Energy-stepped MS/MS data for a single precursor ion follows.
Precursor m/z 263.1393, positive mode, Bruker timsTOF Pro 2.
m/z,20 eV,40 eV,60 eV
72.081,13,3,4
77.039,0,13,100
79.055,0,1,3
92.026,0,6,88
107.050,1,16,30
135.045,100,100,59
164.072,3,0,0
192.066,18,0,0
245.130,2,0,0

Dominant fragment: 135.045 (C8H7O2+) at low energy, 77.039 (C6H5+) at high energy.
ADDUCT: [M+H]+
FORMULA: C14H18N2O3
SMILES: COc1ccc(C(=O)NCC(=O)N2CCCC2)cc1
